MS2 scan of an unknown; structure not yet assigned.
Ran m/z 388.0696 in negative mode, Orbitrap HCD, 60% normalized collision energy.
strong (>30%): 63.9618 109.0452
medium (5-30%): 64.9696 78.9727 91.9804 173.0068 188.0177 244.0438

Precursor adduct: [M+HCOO]-. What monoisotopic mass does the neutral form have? 343.0712. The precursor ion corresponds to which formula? C16H19FNO5S2-. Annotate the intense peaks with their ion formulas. 78.9727 HNO2S-; 64.9696 HO2S-; 63.9618 O2S-. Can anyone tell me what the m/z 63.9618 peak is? O2S-. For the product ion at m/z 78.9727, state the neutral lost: C16H18FO3S. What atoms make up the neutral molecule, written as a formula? C15H18FNO3S2. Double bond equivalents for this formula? 7. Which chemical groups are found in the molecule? alcohol, sulfonamide, benzene ring, thiophene, aryl fluoride. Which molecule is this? 1-(3-fluorophenyl)-N-{2-hydroxy-2-[(thiophen-3-yl)methyl]propyl}methanesulfonamide. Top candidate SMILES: CC(O)(CNS(=O)(=O)Cc1cccc(F)c1)Cc1ccsc1.
